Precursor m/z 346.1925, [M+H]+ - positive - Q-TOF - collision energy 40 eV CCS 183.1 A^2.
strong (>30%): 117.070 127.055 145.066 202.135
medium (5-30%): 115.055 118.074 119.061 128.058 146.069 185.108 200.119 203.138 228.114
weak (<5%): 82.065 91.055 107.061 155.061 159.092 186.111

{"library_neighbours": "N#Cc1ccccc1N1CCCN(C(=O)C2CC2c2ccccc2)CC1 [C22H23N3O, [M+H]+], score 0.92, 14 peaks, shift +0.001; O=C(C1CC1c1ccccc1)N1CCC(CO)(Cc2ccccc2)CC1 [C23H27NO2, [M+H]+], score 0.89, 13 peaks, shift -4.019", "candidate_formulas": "C11H26ClF2N7O (-0.9 ppm), C13H30Cl2FN5 (-2.9 ppm), C22H23N3O (+3.2 ppm); 36 CHNOPSFCl formulas within 10 ppm", "formula": "C22H23N3O", "fragments": "202.135 C12H16N3+; 127.055 C10H7+; 117.070 C9H9+", "diagnostic_ions": "91.055 = benzyl/tropylium", "smiles": "O=C(C1CC1c1ccccc1)N1CCC(c2nc3ccccc3[nH]2)CC1"}
